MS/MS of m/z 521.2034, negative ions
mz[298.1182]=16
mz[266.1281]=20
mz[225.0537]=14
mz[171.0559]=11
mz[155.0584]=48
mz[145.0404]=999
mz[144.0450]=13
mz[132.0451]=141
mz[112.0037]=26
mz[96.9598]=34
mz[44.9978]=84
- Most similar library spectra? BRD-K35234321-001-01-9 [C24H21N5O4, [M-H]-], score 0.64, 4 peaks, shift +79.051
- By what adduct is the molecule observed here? [M+HCOO]-
- Write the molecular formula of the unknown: C26H28N4O5
- Which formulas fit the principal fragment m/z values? 145.0404 C8H5N2O-, 132.0451 C8H6NO-, 44.9978 CHO2-
- Unsaturation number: 15
- Class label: Amino acids, peptides, and analogues
- Canonical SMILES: COC(=O)C(CC1(O)c2ccccc2N2C(=O)C(CC(C)C)NC21)n1cnc2ccccc2c1=O
- Instrument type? Orbitrap ID-X
- CE: 60% (normalized)
